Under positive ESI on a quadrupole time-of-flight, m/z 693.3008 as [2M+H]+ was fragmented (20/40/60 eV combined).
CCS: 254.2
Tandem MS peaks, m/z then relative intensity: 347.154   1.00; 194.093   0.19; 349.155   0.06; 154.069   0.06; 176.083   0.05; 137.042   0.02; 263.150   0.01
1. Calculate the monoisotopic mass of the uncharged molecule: 346.1463
2. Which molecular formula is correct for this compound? C17H22N4O2S
3. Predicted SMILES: O=C(Nc1cc(C2CCCO2)nn1C)N1CCCC1c1cccs1
